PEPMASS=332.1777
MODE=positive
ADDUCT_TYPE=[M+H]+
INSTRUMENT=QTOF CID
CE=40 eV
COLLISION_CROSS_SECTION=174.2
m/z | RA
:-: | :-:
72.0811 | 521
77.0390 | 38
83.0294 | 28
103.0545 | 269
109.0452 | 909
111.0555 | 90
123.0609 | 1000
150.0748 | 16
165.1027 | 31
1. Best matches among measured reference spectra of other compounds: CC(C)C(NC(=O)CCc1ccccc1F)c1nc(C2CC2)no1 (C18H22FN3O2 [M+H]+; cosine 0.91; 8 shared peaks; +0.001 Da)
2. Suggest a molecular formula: C18H22FN3O2
3. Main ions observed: 123.0609 C8H8F+; 111.0555 C5H7N2O+; 109.0452 C7H6F+; 103.0545 C8H7+; 72.0811 C4H10N+
4. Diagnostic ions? 109.0452 = fluorobenzyl; 77.0390 = phenyl
5. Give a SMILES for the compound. CC(C)C(NC(=O)CCc1ccc(F)cc1)c1nc(C2CC2)no1
